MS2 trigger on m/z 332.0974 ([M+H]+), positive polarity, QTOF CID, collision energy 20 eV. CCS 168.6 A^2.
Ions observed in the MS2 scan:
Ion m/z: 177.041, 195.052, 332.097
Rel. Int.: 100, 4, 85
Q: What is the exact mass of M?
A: 331.0892
Q: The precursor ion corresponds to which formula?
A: C12H13F3N5O3+
Q: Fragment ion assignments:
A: 177.041 C7H5N4O2+
Q: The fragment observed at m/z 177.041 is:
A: C7H5N4O2+
Q: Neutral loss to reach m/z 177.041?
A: C5H8F3NO
Q: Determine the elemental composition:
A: C12H12F3N5O3
Q: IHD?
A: 8
Q: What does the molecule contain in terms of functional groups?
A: amide; morpholine; pyrazole; pyrimidine; trifluoromethyl
Q: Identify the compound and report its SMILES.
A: Cn1cnc2c(C(=O)N3CCOCC3C(F)(F)F)n[nH]c2c1=O
